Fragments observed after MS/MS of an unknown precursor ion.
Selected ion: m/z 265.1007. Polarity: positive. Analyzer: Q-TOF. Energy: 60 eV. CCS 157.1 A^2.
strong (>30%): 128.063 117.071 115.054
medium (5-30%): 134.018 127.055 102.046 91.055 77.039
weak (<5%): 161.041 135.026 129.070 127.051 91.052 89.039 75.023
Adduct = [M+H]+
Formula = C13H16N2O2S
Groups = alcohol; urea; benzene ring; thiophene
Smiles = CC(NC(=O)NCCO)c1csc2ccccc12
